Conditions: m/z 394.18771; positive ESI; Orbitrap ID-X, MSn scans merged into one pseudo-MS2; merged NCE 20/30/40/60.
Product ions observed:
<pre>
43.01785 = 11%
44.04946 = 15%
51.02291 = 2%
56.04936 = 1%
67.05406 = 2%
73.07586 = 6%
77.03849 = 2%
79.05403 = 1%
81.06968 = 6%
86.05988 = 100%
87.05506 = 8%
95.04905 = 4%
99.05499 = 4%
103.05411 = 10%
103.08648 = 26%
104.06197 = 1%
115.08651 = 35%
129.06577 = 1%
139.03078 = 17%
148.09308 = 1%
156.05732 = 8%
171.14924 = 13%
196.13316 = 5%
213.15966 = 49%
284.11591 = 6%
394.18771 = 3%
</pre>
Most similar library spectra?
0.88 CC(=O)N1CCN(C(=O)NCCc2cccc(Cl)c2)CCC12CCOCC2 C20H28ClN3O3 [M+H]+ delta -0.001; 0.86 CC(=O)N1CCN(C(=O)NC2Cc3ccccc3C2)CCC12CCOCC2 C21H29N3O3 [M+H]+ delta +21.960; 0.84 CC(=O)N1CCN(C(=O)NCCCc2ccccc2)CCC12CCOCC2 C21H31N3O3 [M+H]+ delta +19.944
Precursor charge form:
[M+H]+
Calculate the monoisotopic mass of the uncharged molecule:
393.1819
Deduce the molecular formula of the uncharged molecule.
C20H28ClN3O3
Best-matching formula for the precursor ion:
C20H29ClN3O3+
Peak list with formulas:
213.15966 C11H21N2O2+; 139.03078 C8H8Cl+; 115.08651 C5H11N2O+; 86.05988 C4H8NO+; 44.04946 C2H6N+
Resolved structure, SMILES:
CC(=O)N1CCN(C(=O)NCCc2ccc(Cl)cc2)CCC12CCOCC2
